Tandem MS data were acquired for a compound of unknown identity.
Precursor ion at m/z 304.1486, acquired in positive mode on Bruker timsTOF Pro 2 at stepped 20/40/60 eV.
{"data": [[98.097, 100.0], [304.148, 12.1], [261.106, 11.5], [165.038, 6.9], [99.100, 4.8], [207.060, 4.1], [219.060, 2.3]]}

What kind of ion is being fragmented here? [M+H]+
State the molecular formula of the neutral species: C16H21N3OS
Translate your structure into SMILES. CN(Cc1nnc(-c2cc3c(s2)CCCC3)o1)CC1CC1
